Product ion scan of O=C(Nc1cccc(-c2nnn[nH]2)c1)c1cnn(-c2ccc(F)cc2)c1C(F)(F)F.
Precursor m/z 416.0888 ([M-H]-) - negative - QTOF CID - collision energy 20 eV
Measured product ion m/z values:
intense (over 30%): 416.0894 [C18H10F4N7O-]	388.0825 | moderate (5 to 30%): 290.0719	313.0593 [C17H8F3N2O-]	229.0398 [C10H5F4N2-]	320.0629	289.0652 [C12H7F2N6O-] | faint (up to 5%): 294.0593
